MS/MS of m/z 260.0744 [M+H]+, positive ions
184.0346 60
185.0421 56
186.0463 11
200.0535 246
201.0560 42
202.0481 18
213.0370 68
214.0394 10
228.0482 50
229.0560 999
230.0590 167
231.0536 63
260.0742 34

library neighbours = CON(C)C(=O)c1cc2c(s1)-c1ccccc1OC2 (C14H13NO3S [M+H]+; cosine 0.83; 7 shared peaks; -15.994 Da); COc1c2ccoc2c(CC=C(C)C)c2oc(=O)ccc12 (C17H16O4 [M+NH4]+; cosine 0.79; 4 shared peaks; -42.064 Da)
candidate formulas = C14H13NO2S (+1.6 ppm), C11H11F2NO4 (+5.8 ppm), C11H12ClF2N3 (-6.4 ppm), C7H16ClFN3O2P (+7.2 ppm), C6H9F4N5O2 (-8.2 ppm); 22 CHNOPSFCl formulas within 10 ppm
formula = C14H13NO2S
fragments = 229.0560 C13H11NOS+; 213.0370 C13H9OS+; 200.0535 C12H10NS+
groups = amide, benzene ring, thiophene
smiles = CONC(=O)c1cc2c(s1)-c1ccccc1CC2
name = N-methoxy-4H,5H-naphtho[1,2-b]thiophene-2-carboxamide
instrument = Bruker timsTOF Pro 2
collision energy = 20 eV
ccs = 156.4
